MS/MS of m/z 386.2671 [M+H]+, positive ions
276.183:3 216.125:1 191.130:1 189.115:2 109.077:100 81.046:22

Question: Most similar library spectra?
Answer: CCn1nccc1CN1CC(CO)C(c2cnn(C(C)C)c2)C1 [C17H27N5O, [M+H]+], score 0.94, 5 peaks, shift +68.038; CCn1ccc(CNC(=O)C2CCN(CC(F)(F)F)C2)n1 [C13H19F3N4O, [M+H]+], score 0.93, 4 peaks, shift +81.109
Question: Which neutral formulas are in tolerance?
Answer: C20H31N7O (+2.1 ppm), C19H36ClN5O (-2.6 ppm), C22H37F2NS (-4.3 ppm); 27 CHNOPSFCl formulas within 10 ppm
Question: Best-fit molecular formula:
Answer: C20H31N7O
Question: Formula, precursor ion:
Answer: C20H32N7O+
Question: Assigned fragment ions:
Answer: 109.077 C6H9N2+; 81.046 C4H5N2+
Question: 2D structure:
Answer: NC1CCN(c2nc(C(=O)N(Cc3cnn(CC)c3)C(C)C)nc(C)c2C)C1
Question: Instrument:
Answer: Bruker timsTOF Pro 2
Question: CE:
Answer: 40 eV
Question: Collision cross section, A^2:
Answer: 196.6
